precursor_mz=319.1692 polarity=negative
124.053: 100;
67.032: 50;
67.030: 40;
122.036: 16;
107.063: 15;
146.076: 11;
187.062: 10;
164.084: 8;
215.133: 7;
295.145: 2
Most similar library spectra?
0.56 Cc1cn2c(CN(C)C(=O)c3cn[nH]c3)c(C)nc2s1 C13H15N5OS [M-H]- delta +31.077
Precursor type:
[M-H]-
Formulas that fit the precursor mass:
C15H21FN6O (+1.2 ppm), C16H29ClO4 (+3.2 ppm), C10H21F5N6 (+5.3 ppm), C15H24N6S (-5.7 ppm), C9H23F3N6O3 (-5.9 ppm); 27 CHNOPSFCl formulas within 10 ppm
Composition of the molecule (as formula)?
C15H21FN6O
Fragment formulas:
187.062 C9H7N4O-, 164.084 C8H10N3O-, 124.053 C5H6N3O-, 122.036 C5H4N3O-, 67.030 C3H3N2-
Give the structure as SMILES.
CN(CC1CC(F)CN1Cc1nccn1C)C(=O)c1cc[nH]n1
Which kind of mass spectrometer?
Bruker timsTOF Pro 2
Energy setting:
40 eV
Collision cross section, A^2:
173.7
